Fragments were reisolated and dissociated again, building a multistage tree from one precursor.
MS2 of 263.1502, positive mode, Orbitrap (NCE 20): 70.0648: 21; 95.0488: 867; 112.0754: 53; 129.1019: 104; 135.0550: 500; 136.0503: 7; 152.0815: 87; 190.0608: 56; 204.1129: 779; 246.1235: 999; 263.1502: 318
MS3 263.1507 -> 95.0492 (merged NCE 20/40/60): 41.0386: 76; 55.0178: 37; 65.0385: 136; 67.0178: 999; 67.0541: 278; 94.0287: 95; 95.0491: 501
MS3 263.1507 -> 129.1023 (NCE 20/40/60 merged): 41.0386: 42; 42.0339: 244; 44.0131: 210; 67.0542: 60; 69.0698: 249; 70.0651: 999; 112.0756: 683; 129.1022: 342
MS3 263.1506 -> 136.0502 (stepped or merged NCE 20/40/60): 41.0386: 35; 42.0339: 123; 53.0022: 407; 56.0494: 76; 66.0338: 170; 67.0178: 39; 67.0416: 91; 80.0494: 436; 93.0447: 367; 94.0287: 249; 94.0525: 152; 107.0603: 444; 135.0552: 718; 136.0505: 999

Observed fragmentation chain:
C13H19N4O2+ -(C7H12N4O)-> C6H7O+
C13H19N4O2+ -(C7H6N2O)-> C6H13N2O+
C13H19N4O2+ -(C7H13NO)-> C6H6N3O+
1. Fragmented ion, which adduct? [M+H]+
2. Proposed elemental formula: C13H18N4O2
3. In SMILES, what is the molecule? C1CCC1(CC(N)=O)NC(=O)c1cnc(C)nc1C
